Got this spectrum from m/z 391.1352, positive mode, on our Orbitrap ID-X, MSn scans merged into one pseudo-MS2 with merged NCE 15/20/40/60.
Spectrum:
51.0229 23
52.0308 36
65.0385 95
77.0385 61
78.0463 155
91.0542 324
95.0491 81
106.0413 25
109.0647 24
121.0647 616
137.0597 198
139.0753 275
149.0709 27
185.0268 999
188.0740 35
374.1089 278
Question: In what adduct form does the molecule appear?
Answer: [M+NH4]+
Question: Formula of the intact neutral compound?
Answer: C16H23NO5S2
Question: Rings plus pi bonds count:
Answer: 6
Question: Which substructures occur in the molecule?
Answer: sulfone; methoxy; sulfonamide; benzene ring; piperidine
Question: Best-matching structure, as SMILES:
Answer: COc1ccc(S(=O)(=O)N2CCCC3(CCS(=O)(=O)C3)C2)c(C)c1
